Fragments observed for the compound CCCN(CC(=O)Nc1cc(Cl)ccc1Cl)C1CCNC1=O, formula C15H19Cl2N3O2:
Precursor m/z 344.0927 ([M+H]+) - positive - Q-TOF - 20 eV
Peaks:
119.0734 352 C8H9N+
127.1239 24 C7H15N2+
150.0927 51 C9H12NO+
155.1189 999 C8H15N2O+
198.0591 558
289.0699 56
344.0978 43 C15H20Cl2N3O2+
